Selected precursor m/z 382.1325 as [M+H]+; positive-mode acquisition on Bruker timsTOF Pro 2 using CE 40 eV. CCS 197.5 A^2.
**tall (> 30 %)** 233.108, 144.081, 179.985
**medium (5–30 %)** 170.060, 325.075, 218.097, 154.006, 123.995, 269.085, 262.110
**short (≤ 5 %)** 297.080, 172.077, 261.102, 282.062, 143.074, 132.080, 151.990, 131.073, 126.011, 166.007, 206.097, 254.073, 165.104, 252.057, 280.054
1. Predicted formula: C21H20ClN3O2
2. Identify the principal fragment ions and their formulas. 233.108 C16H13N2+, 179.985 C8H3ClNO2+, 144.081 C10H10N+
3. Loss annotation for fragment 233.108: C5H8ClNO2
4. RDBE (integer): 13
5. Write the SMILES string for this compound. Cn1cc(CC(=O)Nc2ccc(Cl)c(C(=O)NC3CC3)c2)c2ccccc21
6. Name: 2-chloro-N-cyclopropyl-5-[2-(1-methyl-1H-indol-3-yl)acetamido]benzamide
